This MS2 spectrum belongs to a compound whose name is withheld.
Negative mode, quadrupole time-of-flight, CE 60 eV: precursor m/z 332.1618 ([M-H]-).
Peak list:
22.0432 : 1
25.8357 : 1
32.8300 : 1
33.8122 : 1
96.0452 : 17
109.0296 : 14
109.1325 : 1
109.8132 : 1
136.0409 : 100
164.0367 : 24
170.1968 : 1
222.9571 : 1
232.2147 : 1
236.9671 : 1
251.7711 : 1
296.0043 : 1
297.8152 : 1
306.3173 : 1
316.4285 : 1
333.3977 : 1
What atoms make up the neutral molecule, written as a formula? C17H23N3O4. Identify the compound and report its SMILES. Cc1cc(O)cc(=O)n1CC(=O)N1CCC2(CCN(C)C2=O)CC1.
